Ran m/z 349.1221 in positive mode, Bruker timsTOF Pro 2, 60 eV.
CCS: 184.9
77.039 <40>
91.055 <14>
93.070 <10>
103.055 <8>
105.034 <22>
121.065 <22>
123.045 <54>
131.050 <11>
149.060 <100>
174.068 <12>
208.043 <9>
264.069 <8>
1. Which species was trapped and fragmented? [M+H]+
2. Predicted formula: C17H20N2O4S
3. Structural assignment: O=c1scc(C)n1CCC(=O)N(C)Cc1ccc2c(c1)OCCO2
